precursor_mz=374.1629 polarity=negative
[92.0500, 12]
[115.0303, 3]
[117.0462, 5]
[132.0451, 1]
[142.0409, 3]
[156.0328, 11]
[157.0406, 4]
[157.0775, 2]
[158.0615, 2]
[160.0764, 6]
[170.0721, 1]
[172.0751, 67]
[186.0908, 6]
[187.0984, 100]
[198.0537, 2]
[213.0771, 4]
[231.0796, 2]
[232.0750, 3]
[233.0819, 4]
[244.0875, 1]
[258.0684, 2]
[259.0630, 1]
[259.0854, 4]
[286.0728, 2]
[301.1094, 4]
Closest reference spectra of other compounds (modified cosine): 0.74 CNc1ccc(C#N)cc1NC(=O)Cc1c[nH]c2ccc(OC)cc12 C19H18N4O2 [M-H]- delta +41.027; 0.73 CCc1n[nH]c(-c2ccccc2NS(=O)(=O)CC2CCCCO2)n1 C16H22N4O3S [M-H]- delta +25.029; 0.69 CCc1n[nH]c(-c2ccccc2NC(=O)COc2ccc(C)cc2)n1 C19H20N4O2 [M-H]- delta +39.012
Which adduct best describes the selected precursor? [M-H]-
Neutral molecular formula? C21H21N5O2
Report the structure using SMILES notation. CCc1n[nH]c(-c2ccccc2NC(=O)c2ccc(NC(=O)C3CC3)cc2)n1
Which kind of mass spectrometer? Bruker timsTOF Pro 2
Energy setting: 60 eV
CCS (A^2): 201.3
